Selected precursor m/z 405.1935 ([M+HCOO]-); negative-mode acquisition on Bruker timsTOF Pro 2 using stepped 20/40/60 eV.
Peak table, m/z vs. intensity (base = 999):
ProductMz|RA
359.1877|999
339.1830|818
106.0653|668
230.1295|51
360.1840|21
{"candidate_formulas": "C19H25FN4O2 (-2.4 ppm), C14H28N6O3S (+2.6 ppm), C9H29ClN10OS (+5.0 ppm), C15H21FN10 (+5.1 ppm), C13H31Cl2FN6 (-5.1 ppm); 51 CHNOPSFCl formulas within 10 ppm", "formula": "C19H25FN4O2", "groups": "amide; tertiary amine; pyridine; pyrrolidine", "smiles": "Cc1ccc(CC(=O)NCC2CC(F)CN2Cc2c(C)noc2C)cn1"}
